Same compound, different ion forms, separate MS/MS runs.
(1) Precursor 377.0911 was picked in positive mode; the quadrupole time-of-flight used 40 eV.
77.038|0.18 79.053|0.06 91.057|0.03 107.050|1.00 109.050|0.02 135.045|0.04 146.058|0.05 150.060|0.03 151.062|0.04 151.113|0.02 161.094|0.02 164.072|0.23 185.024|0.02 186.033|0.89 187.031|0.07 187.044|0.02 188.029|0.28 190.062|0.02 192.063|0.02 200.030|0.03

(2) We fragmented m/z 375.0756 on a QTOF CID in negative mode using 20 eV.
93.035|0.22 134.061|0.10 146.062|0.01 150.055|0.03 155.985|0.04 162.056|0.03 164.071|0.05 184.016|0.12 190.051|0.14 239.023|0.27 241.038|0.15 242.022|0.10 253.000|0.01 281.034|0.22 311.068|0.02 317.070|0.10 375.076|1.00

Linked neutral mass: 376.0838 from 377.0911 as [M+H]+, 376.0829 from 375.0756 as [M-H]-
What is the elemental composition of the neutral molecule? C18H17ClN2O5
Key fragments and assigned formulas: from the [M-H]- precursor, 281.034 C12H10ClN2O4-, 241.038 C10H10ClN2O3-, 239.023 C10H8ClN2O3-, 190.051 C10H8NO3-, 93.035 C6H5O-
Canonical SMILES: O=C(COc1ccccc1)NCC(=O)Nc1cc2c(cc1Cl)OCCO2
